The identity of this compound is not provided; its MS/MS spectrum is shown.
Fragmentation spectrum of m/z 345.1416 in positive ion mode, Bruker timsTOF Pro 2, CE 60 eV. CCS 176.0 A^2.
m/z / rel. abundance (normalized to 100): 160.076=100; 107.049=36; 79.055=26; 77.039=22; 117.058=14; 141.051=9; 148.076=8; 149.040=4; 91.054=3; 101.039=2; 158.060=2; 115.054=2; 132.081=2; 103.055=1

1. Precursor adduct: [M+H]+
2. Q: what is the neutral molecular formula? C19H18F2N2O2
3. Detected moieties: amide; benzene ring
4. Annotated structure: Cc1cccc2oc(CCNC(=O)Cc3cccc(C(F)F)c3)nc12
5. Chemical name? 2-[3-(difluoromethyl)phenyl]-N-[2-(4-methyl-1,3-benzoxazol-2-yl)ethyl]acetamide
